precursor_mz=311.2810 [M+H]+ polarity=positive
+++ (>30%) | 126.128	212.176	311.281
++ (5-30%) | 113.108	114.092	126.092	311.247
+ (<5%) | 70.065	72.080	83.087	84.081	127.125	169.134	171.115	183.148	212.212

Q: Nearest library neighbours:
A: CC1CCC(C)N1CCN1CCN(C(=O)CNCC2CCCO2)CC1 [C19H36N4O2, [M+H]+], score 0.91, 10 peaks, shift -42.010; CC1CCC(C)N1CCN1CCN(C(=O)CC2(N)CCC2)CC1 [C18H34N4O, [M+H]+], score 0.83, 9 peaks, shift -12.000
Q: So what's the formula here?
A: C17H34N4O
Q: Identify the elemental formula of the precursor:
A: C17H35N4O+
Q: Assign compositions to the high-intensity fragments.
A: 212.176 C11H22N3O+, 126.128 C8H16N+, 126.092 C7H12NO+, 114.092 C6H12NO+, 113.108 C6H13N2+
Q: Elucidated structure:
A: CC1CCC(C)N1CCN1CCN(C(=O)C(C)(C)CN)CC1
Q: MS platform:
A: Bruker timsTOF Pro 2
Q: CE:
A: stepped 20/40/60 eV
Q: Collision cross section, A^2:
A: 174.1
